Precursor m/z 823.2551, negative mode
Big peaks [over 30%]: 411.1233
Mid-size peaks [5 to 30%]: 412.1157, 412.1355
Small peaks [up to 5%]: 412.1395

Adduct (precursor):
[2M-H]-
Which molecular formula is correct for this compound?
C19H20N6O3S
Which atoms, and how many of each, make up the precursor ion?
C38H39N12O6S2-
Which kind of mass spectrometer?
Bruker timsTOF Pro 2
Energy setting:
20 eV
CCS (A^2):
264.2
